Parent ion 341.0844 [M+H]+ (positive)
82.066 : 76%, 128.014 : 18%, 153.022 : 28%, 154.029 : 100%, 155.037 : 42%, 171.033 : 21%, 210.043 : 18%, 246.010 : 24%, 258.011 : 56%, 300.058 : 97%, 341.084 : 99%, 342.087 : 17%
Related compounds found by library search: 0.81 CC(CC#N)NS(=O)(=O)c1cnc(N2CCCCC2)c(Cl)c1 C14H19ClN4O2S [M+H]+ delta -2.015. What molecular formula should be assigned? C14H17ClN4O2S. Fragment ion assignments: 300.058 C12H15ClN3O2S+, 258.011 C9H9ClN3O2S+, 246.010 C8H9ClN3O2S+, 155.037 C7H8ClN2+, 153.022 C7H6ClN2+, 82.066 C5H8N+. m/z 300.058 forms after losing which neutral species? C2H3N. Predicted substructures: nitrile; sulfonamide; pyridine; aryl chloride. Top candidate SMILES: CC(CC#N)NS(=O)(=O)c1cnc(N2CC=CCC2)c(Cl)c1. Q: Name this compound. 3'-chloro-N-(1-cyanopropan-2-yl)-3,6-dihydro-2H-[1,2'-bipyridine]-5'-sulfonamide. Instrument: Bruker timsTOF Pro 2. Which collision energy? stepped 20/40/60 eV. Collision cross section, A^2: 179.3.
